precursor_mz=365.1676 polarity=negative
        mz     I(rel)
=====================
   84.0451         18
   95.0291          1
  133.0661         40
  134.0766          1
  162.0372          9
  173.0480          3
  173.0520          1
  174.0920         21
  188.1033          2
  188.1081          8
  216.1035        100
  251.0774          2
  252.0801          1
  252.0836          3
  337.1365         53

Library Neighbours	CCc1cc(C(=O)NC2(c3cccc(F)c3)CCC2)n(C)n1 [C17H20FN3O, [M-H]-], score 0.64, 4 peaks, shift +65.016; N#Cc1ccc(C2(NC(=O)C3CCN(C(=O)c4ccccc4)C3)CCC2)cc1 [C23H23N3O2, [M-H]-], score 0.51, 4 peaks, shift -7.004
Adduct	[M-H]-
Formula	C22H23FN2O2
Precursor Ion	C22H22FN2O2-
Fragments	337.1365 C20H18FN2O2-, 188.1081 C12H14NO-, 174.0920 C11H12NO-, 162.0372 C9H5FNO-, 84.0451 C4H6NO-
Groups	amide, lactam, benzene ring, aryl fluoride
Smiles	O=C(NC1(c2ccc(F)cc2)CCC1)c1cccc(CN2CCCC2=O)c1
Instrument	Bruker timsTOF Pro 2
Collision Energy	40 eV
Ccs	197.0
